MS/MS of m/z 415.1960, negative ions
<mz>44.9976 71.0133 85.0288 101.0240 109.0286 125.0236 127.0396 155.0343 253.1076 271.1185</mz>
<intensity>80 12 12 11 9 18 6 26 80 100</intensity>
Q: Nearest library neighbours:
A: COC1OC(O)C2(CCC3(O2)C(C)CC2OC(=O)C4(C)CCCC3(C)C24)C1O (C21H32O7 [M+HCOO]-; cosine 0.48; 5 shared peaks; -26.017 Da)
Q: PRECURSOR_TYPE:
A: [M+HCOO]-
Q: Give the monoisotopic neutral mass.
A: 370.1992
Q: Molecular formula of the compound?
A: C19H30O7
Q: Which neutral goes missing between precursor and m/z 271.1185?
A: C7H12O3
Q: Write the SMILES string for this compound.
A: OC1OC(C2COC3(CCCCC3)O2)C2OC3(CCCCC3)OC2C1O
Q: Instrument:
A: Orbitrap ID-X
Q: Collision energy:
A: stepped or merged NCE 15/20/60
